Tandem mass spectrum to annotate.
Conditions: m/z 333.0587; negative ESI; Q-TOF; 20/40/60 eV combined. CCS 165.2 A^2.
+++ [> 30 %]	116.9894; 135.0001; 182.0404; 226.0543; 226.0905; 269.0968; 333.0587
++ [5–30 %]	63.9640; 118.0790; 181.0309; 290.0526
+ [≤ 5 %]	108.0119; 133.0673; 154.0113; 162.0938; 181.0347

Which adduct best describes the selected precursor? [M-H]-
Elemental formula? C12H18N2O5S2
Q: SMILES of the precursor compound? O=S(=O)(c1cccc(CS(=O)(=O)C(C)C(N)=O)c1)N(C)C
